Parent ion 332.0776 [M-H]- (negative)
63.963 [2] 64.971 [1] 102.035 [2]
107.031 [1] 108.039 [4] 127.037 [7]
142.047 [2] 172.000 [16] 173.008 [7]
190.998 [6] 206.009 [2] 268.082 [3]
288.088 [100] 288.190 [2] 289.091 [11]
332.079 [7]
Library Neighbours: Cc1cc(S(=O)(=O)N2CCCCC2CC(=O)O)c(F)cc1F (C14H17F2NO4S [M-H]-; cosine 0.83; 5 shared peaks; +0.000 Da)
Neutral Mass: 333.0846
Candidate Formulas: C14H17F2NO4S (+0.7 ppm), C12H12ClN9O (-1.4 ppm), C14H21Cl2N3S (+4.7 ppm), C14H18ClF2N3S (-8.8 ppm); 71 CHNOPSFCl formulas within 10 ppm
Formula: C14H17F2NO4S
Neutral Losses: CO2 (carbon dioxide) to 288.088
Rdbe: 6
Smiles: O=C(O)CC1CCCCN1S(=O)(=O)c1cccc(C(F)F)c1
Instrument: Bruker timsTOF Pro 2
Collision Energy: stepped 20/40/60 eV
Ccs: 167.2
